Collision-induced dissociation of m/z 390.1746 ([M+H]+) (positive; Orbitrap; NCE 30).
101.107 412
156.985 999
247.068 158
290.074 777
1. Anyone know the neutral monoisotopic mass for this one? 389.1670
2. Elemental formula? C21H25ClFN3O
3. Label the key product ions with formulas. 290.074 C16H14ClFNO+; 156.985 C7H3ClFO+; 101.107 C5H13N2+
4. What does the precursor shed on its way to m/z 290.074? C5H12N2
5. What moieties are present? amide, tertiary amine, benzene ring, piperazine, aryl fluoride, aryl chloride
6. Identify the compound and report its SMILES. Cc1ccc(C(CNC(=O)c2c(F)cccc2Cl)N2CCN(C)CC2)cc1
